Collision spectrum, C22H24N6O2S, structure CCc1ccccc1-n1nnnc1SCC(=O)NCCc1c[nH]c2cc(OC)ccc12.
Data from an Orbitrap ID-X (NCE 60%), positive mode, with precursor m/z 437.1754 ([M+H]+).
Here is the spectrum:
Large [>30%]	160.0753 [C10H10NO+] 174.0910 [C11H12NO+] 192.0474
Medium [5-30%]	130.0649 [C9H8N+] 143.0726 [C10H9N+] 146.0597 [C9H8NO+] 147.0675 148.0753 [C9H10NO+] 158.0597 [C10H8NO+] 159.0671 173.0834 [C11H11NO+] 177.0240 200.0703 [C12H10NO2+] 201.1019 [C12H13N2O+] 215.0812 [C12H11N2O2+] 230.1046
Small [<5%]	188.0940 201.0781 202.0859 [C12H12NO2+] 203.0396
